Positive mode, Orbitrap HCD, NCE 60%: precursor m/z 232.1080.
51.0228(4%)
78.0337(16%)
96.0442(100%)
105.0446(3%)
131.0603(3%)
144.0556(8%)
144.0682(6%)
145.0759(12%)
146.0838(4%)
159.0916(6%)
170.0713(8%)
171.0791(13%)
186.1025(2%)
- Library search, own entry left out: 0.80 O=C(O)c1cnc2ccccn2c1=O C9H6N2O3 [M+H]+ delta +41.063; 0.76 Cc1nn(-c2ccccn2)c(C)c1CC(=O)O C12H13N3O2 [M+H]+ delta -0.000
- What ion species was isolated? [M+H]+
- Monoisotopic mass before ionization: 231.1008
- Possible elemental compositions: C12H13N3O2 (-0.2 ppm), C7H14ClN7 (+3.5 ppm), C7H16F3N3S (-4.2 ppm); 4 CHNOPSFCl formulas within 5 ppm
- Neutral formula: C12H13N3O2
- SMILES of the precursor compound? c1(C(=O)O)cc(C(C)C)n(-c2ccccn2)n1
